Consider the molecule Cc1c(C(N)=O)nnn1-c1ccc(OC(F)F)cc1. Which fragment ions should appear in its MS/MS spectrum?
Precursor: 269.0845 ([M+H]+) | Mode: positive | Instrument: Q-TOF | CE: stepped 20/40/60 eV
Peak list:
#1 productMz=95.0301 i=0.219
#2 productMz=130.0663 i=0.166
#3 productMz=146.0607 i=0.239
#4 productMz=157.0530 i=0.201
#5 productMz=174.0558 i=0.185
#6 productMz=184.0579 i=1.000
#7 productMz=224.0527 i=0.628
#8 productMz=252.0584 i=0.230 id=C11H8F2N3O2+
